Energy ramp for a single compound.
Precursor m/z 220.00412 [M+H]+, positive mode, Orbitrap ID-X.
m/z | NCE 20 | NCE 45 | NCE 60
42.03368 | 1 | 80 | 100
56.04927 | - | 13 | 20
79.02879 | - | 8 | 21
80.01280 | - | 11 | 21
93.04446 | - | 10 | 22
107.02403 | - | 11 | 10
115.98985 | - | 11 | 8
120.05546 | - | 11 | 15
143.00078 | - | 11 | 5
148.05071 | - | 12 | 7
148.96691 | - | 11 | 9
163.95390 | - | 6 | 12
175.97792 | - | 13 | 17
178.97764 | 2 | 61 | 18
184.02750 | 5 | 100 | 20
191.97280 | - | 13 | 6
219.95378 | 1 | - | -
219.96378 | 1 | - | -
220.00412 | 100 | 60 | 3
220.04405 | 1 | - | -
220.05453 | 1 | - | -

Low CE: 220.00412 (C7H8Cl2N3O+) most intense. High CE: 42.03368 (C2H4N+) most intense.
{"formula": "C7H7Cl2N3O", "smiles": "CN1CCOc2c(Cl)nnc(Cl)c21", "name": "5,8-DICHLORO-3,4-DIHYDRO-4-METHYL-2H-PYRIDAZINO[4,5-B][1,4]OXAZINE"}
